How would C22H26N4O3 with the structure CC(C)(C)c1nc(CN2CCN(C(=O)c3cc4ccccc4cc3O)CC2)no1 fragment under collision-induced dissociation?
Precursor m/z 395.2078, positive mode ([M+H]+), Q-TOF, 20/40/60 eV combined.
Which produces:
70.0655	4	C4H8N+
99.0924	45	C5H11N2+
115.0550	40	C9H7+
143.0499	6	C10H7O+
171.0449	100	C11H7O2+
225.1718	29	C11H21N4O+
269.1288	45	C16H17N2O2+
395.2086	25	C22H27N4O3+
